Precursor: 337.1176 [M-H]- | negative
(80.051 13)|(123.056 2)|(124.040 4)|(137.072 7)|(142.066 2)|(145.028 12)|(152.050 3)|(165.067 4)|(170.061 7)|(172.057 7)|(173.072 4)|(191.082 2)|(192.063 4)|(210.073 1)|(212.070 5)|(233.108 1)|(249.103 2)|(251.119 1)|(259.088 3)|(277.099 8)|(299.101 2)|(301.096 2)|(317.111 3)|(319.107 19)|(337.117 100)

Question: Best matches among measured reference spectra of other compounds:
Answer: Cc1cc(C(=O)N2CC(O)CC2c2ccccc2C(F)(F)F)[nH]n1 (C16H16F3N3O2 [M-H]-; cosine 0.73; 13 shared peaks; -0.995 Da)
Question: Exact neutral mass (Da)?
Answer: 338.1242
Question: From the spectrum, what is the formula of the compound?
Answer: C17H17F3N2O2
Question: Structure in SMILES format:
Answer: Cc1cc[nH]c1C(=O)N1CC(O)CC1c1ccccc1C(F)(F)F
Question: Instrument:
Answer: Bruker timsTOF Pro 2
Question: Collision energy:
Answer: stepped 20/40/60 eV
Question: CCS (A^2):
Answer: 174.0
